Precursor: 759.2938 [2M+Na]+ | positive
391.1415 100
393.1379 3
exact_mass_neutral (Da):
368.1518
Candidate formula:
C16H24N4O4S
Instrument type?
Bruker timsTOF Pro 2
Collision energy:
20 eV
CCS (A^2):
273.1
